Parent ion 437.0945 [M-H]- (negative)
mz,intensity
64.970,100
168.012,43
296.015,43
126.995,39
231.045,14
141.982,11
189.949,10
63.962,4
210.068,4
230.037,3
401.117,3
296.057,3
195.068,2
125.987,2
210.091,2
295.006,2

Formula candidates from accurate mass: C20H23ClN2O5S (+0.4 ppm), C12H19ClN8O8 (+0.8 ppm), C20H19N6O2PS (-2.3 ppm), C15H23ClF4N2O4S (+3.3 ppm); 155 CHNOPSFCl formulas within 5 ppm. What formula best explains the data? C20H23ClN2O5S. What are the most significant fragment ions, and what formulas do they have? 401.117 C20H21N2O5S-; 296.015 C13H11ClNO3S-; 210.068 C11H13ClNO-; 189.949 C6H3ClO3S-; 168.012 C7H6NO2S-; 126.995 C6H4ClO-; 64.970 HO2S-; 63.962 O2S-. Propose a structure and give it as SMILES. O(CC(=O)NCC1CCCO1)c1ccc(S(=O)(=O)NCc2ccccc2)cc1Cl. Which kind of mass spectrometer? Orbitrap ID-X. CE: NCE 45%.
